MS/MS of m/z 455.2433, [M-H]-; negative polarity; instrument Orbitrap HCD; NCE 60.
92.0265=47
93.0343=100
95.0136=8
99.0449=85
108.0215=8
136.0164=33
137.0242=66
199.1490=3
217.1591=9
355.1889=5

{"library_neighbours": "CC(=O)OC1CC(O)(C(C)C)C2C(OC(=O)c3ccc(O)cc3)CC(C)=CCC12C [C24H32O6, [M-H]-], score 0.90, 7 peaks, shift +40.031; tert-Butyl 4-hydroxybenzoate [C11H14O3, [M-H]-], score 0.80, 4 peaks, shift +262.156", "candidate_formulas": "C27H36O6 (-1.3 ppm), C16H29F5N10 (+2.0 ppm), C23H33ClN8 (-2.4 ppm), C22H39F3O4S (-3.4 ppm), C24H37FO7 (-3.8 ppm); 59 CHNOPSFCl formulas within 5 ppm", "formula": "C27H36O6", "fragments": "137.0242 C7H5O3-; 136.0164 C7H4O3-; 99.0449 C5H7O2-; 93.0343 C6H5O-; 92.0265 C6H4O-", "np_class": "Terpenoids / Sesquiterpenoids", "groups": "ester, phenol, alcohol, benzene ring", "smiles": "CC=C(C)C(=O)OC1C=C(C)CC(OC(=O)c2ccc(O)cc2)C2C1(C)CCC2(O)C(C)C", "main_family": "Apiaceae"}
